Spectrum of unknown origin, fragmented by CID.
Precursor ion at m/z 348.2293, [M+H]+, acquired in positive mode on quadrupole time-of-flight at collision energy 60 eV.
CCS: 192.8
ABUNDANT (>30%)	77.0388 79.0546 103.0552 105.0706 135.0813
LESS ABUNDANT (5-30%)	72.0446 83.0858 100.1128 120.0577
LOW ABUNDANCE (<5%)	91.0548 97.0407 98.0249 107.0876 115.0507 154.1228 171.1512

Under [M+H]+, neutral M equals 348.2293 - 1.0073 = 347.2220 Da.
Entry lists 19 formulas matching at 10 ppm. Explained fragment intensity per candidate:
C19H29N3O3 +3.3 ppm, 100%
C13H30N7O2P +6.2 ppm, 88%
C24H29NO -8.3 ppm, 98%
In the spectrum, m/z 115.0507 is attributed to C4H7N2O2+ from C19H29N3O3, which C24H29NO cannot reproduce.
Note: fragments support C19H29N3O3 best. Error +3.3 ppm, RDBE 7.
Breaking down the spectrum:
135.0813 C9H11O+, loss of C10H19N3O2
105.0706 C8H9+, loss of C11H21N3O3
103.0552 C8H7+, loss of C11H23N3O3
83.0858 C6H11+, loss of C13H19N3O3
79.0546 C6H7+, loss of C13H23N3O3
77.0388 C6H5+, loss of C13H25N3O3; phenyl
72.0446 C3H6NO+, loss of C16H24N2O2
Bond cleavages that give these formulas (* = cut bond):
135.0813 *C(C)c1ccccc1OC
105.0706 *c1ccccc1C(*)C
103.0552 *c1ccccc1C(*)C
83.0858 *C1CCCCC1
Formula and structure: C19H29N3O3; COc1ccccc1C(C)NC(=O)NCCC(=O)NC1CCCCC1
Chiral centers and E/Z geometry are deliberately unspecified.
